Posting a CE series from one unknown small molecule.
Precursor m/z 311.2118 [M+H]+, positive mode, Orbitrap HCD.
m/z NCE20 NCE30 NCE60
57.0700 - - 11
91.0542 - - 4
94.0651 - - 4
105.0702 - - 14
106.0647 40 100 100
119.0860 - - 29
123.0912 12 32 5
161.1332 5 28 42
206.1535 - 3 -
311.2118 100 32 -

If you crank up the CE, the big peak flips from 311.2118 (C20H27N2O+) to 106.0647 (C7H8N+).
Note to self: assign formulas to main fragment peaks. 161.1332 C12H17+; 123.0912 C7H11N2+; 119.0860 C9H11+; 106.0647 C7H8N+; 105.0702 C8H9+; 57.0700 C4H9+. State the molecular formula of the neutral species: C20H26N2O. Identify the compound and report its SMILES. CC(C)Cc1ccc(C(C)C(=O)NCCc2ccccn2)cc1.
